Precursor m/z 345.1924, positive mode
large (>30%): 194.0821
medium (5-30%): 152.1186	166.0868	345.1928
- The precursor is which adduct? [M+H]+
- Formula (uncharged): C18H24N4O3
- SMILES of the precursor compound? Cc1ccn(CC(C)(O)C(=O)N2CCC(c3c[nH]cn3)CC2)c(=O)c1
- Which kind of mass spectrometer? Bruker timsTOF Pro 2
- CE: 20 eV
- CCS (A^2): 179.4
